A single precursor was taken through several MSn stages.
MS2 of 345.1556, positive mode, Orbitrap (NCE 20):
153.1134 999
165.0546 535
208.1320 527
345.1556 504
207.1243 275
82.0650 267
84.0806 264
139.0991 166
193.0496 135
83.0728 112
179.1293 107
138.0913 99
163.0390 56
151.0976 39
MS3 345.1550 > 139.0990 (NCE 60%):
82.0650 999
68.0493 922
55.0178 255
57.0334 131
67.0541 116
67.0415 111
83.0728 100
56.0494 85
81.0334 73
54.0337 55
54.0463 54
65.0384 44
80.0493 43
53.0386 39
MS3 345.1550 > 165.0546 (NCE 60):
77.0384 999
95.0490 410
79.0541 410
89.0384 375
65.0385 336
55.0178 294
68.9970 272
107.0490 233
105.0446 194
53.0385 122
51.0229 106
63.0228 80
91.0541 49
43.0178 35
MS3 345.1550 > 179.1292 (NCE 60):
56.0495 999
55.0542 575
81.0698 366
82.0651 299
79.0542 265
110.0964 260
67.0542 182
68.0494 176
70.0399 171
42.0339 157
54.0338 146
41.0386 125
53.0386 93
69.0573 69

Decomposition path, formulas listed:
C17H21N4O4+ -(C9H8N3O3)-> C8H13NO+
C17H21N4O4+ -(C8H12N4O)-> C9H9O3+
C17H21N4O4+ -(C8H6O4)-> C9H15N4+
Which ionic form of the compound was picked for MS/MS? [M+H]+. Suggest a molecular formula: C17H20N4O4. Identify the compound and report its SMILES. O1COc2cc(OC(C)C(=O)N3CCC(n4nccn4)CC3)ccc21.
